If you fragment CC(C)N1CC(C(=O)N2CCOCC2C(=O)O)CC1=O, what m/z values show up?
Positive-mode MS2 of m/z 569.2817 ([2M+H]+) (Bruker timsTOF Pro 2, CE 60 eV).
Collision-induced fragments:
# mass/charge,intensity (%),label
72.081,12,C4H10N+
84.045,16,C4H6NO+
86.060,13,C4H8NO+
130.050,3,C5H8NO3+
132.066,28,C5H10NO3+
154.087,5,C8H12NO2+
168.065,2,C8H10NO3+
172.098,16,C8H14NO3+
186.077,7,C8H12NO4+
197.093,13,C9H13N2O3+
214.072,100,C9H12NO5+
225.088,2,C10H13N2O4+
243.098,17,C10H15N2O5+
285.145,33,C13H21N2O5+
Ion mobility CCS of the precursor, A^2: 217.6
